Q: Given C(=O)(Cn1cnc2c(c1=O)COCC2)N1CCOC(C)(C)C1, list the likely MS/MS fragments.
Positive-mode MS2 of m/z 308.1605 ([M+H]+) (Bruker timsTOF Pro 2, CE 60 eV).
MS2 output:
faint (below 5%) | 94.0648 [C6H8N+], 79.0541 [C6H7+], 116.1070 [C6H14NO+], 165.0665 [C8H9N2O2+]
moderate (5-30%) | 135.0557 [C7H7N2O+], 96.0449 [C5H6NO+], 114.0918 [C6H12NO+], 137.0708 [C7H9N2O+], 68.0496 [C4H6N+], 108.0450 [C6H6NO+], 107.0609 [C6H7N2+], 81.0335 [C5H5O+], 82.0287 [C4H4NO+], 81.0702 [C6H9+], 70.0654 [C4H8N+], 80.0494 [C5H6N+], 86.0962 [C5H12N+], 126.0555 [C6H8NO2+]
intense (above 30% of base peak) | 128.1076 [C7H14NO+], 98.0965 [C6H12N+]
CCS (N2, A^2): 174.9
